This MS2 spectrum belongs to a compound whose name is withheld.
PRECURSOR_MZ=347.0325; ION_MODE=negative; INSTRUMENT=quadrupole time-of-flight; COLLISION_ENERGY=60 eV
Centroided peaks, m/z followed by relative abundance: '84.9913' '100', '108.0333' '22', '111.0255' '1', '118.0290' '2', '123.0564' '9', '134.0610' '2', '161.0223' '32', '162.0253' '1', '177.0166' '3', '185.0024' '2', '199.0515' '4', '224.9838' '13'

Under [M-H]-, neutral M equals 347.0325 + 1.0073 = 348.0398 Da.
10 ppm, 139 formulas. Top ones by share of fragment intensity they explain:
C15H9FN2O7 +1.1 ppm, 100%
C13H11F3N2O4S +1.8 ppm, 100%
C12H10F2N2O8 -2.1 ppm, 100%
C11H8N8O4S +2.5 ppm, 100%
Coverage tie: C13H11F3N2O4S and C15H9FN2O7. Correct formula C13H11F3N2O4S, mass error +1.8 ppm, RDBE 8.
Fragment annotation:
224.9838 C7H4F3O3S-, loss of C6H6N2O
161.0223 C7H4F3O-, loss of C6H6N2O3S
123.0564 C6H7N2O-, loss of C7H3F3O3S
108.0333 C5H4N2O-, loss of C8H6F3O3S
84.9913 CF3O-, loss of C12H10N2O3S
Structural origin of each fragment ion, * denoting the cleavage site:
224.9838 *S(=O)(=O)c1ccc(OC(F)(F)F)cc1
161.0223 *c1ccc(OC(F)(F)F)cc1
123.0564 *Nc1ccc(=O)n(C)c1
108.0333 *Nc1ccc(=O)n(*)c1
Answer: C13H11F3N2O4S, Cn1cc(NS(=O)(=O)c2ccc(OC(F)(F)F)cc2)ccc1=O
